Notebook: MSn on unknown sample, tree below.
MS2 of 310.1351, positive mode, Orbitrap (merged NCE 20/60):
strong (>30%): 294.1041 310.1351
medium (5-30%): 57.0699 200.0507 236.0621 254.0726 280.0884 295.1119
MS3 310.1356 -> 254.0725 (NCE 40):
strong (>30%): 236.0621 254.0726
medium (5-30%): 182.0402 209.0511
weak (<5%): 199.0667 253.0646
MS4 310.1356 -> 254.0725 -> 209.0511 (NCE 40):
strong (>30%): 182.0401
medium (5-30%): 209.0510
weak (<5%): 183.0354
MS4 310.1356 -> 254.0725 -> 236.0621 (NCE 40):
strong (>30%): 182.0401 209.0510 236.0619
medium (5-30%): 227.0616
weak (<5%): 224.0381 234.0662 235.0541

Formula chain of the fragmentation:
C18H17FN3O+ -(C4H8)-> C14H9FN3O+ -(CH3NO)-> C13H6FN2+
C18H17FN3O+ -(C4H8)-> C14H9FN3O+ -(H2O)-> C14H7FN3+
Adduct	[M+H]+
Formula	C18H16FN3O
Class	Isoquinolones and derivatives
Name	Pyridone 6
Smiles	c12c(=O)[nH]ccc1c1nc(C(C)(C)C)[nH]c1c1ccc(F)cc12
